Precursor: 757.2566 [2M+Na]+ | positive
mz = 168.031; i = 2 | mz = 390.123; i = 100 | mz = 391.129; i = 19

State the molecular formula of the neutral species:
C20H18FN3O3
Canonical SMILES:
O=C(c1n[nH]c2ccccc2c1=O)N1CCC(Oc2ccc(F)cc2)CC1
Molecule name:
3-[4-(4-fluorophenoxy)piperidine-1-carbonyl]-1,4-dihydrocinnolin-4-one
Which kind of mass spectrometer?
Bruker timsTOF Pro 2
CE:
60 eV
Collision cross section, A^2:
282.9
